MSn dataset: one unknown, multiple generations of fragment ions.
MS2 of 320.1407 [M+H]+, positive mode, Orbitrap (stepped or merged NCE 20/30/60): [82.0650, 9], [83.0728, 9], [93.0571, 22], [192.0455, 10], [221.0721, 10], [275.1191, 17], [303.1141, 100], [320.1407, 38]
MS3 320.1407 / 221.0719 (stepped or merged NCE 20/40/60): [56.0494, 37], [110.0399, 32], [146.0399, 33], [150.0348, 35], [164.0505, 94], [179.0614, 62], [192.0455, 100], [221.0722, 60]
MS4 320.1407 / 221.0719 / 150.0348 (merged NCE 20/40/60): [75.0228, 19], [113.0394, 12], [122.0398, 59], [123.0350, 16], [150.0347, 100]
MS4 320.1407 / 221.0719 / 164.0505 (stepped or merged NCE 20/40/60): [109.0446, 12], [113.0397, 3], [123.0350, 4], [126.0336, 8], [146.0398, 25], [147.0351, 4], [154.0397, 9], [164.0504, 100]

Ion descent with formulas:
C16H19FN3O3+, minus C5H9NO gives C11H10FN2O2+, minus C3H5NO gives C8H5FNO+
C16H19FN3O3+, minus C5H9NO gives C11H10FN2O2+, minus C2H3NO gives C9H7FNO+
Formula: C16H18FN3O3
Smiles: NC(=O)C1CCN(C2CC(=O)N(c3cccc(F)c3)C2=O)CC1
